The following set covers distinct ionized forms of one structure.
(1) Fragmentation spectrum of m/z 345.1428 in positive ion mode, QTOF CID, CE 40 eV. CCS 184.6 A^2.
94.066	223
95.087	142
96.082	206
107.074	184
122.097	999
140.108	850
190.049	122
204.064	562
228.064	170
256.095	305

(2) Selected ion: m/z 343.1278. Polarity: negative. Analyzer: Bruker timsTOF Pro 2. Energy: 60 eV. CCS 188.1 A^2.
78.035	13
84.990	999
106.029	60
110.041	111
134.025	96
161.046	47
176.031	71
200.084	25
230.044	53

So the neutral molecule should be 344.1355 from 345.1428 as [M+H]+; 344.1351 from 343.1278 as [M-H]-.
- Give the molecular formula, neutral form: C16H19F3N2O3
- Write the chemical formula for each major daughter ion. from the [M-H]- precursor, 230.044 C10H7F3NO2-; 161.046 C7H6F3N-; 134.025 C7H4NO2-; 106.029 C6H4NO-; 84.990 CF3O-
- Which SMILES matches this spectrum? CC(C(=O)Nc1ccc(OC(F)(F)F)cc1)N1CC(O)C2(CC2)C1
